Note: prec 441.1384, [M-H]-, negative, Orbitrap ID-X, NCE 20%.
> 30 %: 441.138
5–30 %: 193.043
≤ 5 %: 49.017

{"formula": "C25H22N4O2S", "smiles": "CN1CCc2c(sc(NC(=O)c3cc(-c4ccccc4)nc4ccccc34)c2C(N)=O)C1"}
